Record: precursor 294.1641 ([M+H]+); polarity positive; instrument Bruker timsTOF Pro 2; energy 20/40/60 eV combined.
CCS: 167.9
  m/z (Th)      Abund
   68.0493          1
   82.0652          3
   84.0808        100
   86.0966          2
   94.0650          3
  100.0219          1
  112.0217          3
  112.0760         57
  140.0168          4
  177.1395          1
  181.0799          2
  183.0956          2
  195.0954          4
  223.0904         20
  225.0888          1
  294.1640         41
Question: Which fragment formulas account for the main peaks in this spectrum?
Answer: 223.0904 C11H15N2OS+, 112.0760 C6H10NO+, 84.0808 C5H10N+
Question: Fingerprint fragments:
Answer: 84.0808 = tetrahydropyridinium (piperidine type)
Question: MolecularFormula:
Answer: C15H23N3OS
Question: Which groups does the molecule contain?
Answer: amide, tertiary amine, piperidine, thiazole
Question: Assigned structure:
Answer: C1CCC(c2nc(C)cs2)N(C(=O)CN(C)C2CC2)C1
Question: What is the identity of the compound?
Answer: 2-[cyclopropyl(methyl)amino]-1-[2-(4-methyl-1,3-thiazol-2-yl)piperidin-1-yl]ethan-1-one
